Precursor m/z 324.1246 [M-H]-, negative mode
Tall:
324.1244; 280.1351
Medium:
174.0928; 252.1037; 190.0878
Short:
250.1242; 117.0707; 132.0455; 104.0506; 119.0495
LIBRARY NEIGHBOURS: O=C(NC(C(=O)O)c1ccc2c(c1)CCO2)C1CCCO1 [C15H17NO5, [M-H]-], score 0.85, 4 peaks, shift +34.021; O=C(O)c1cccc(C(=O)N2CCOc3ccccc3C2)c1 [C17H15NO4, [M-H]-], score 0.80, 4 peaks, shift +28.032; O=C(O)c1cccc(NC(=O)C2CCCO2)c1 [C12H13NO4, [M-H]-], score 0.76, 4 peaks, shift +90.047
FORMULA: C19H19NO4
SMILES: O=C(O)c1ccc(CNC(=O)C2CCOC2c2ccccc2)cc1
INSTRUMENT: Bruker timsTOF Pro 2
COLLISION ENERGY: 20 eV
CCS: 184.3
